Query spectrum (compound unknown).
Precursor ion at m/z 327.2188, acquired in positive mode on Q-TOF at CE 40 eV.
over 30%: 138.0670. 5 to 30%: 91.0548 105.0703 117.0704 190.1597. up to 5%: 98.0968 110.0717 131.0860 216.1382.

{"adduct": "[M+H]+", "formula": "C19H26N4O", "smiles": "Cc1cc(NC(=O)N2CCC(C)(C)C(c3ccccc3)C2)nn1C"}
